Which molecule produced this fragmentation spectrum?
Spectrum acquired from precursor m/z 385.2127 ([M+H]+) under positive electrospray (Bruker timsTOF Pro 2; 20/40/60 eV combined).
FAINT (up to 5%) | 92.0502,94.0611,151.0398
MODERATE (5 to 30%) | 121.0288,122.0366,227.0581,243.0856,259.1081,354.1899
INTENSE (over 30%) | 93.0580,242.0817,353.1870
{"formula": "C22H28N2O4", "smiles": "COc1ccc(C(=O)NCC2(OC)CCCCC2)cc1OCc1ccncc1", "name": "4-methoxy-N-[(1-methoxycyclohexyl)methyl]-3-[(pyridin-4-yl)methoxy]benzamide"}
